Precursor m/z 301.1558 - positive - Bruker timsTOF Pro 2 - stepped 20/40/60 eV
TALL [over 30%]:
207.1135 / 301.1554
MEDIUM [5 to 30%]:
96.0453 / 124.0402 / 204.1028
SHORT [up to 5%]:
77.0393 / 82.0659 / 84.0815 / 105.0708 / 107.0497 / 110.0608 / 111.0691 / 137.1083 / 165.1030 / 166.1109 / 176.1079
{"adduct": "[M+H]+", "formula": "C17H20N2O3", "smiles": "Cc1nc(C)c(C(=O)N2CCCC2COc2ccccc2)o1", "name": "2,4-dimethyl-5-[(2S)-2-(phenoxymethyl)pyrrolidine-1-carbonyl]-1,3-oxazole"}
